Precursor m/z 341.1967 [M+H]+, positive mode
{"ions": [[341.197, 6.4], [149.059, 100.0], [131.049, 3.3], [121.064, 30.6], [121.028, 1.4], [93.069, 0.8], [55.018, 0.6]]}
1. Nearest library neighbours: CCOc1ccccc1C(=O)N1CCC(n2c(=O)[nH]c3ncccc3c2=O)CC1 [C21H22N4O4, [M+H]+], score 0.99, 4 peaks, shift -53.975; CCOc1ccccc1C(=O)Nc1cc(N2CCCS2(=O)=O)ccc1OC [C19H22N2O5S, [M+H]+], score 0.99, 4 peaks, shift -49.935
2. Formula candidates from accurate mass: C19H24N4O2 (-1.5 ppm), C18H28O6 (+2.5 ppm), C13H30Cl2N6 (-4.3 ppm); 20 CHNOPSFCl formulas within 5 ppm
3. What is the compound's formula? C19H24N4O2
4. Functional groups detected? amide; benzene ring; piperidine
5. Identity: 4-(5-CYCLOPROPYL-4H-1,2,4-TRIAZOL-3-YL)-1-(2-ETHOXYBENZOYL)PIPERIDINE
6. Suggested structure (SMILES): C1CN(C(=O)c2ccccc2OCC)CCC1c1nc(C2CC2)n[nH]1
7. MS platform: Orbitrap ID-X
8. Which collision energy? 30% (normalized)
